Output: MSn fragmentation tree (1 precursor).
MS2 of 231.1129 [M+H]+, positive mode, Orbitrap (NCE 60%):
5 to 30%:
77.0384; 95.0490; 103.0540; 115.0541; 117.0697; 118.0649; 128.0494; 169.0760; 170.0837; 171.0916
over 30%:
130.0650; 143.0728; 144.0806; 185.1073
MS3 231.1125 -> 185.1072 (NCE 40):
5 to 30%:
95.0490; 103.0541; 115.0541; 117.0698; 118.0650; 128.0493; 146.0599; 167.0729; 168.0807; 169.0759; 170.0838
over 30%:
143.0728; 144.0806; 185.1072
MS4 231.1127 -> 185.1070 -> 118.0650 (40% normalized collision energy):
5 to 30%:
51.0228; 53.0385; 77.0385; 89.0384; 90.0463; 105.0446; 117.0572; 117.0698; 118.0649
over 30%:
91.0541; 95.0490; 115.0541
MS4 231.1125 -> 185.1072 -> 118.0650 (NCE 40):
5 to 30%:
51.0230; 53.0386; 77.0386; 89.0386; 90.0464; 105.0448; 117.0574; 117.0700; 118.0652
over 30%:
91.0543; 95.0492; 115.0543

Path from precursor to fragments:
C13H15N2O2+ -(CH2O2)-> C12H13N2+
{"formula": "C13H14N2O2", "smiles": "Cc1nn(-c2ccccc2)c(C)c1CC(=O)O"}
